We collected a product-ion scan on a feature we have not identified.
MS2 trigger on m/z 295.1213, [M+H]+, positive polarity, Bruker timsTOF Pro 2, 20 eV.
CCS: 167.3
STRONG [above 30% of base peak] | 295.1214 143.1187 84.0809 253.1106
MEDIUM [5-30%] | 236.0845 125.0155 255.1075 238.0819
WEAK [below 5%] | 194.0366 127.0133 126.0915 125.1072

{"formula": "C15H19ClN2O2", "smiles": "CC(=O)NC1CCN(C(=O)Cc2cccc(Cl)c2)CC1", "name": "N-{1-[2-(3-chlorophenyl)acetyl]piperidin-4-yl}acetamide"}
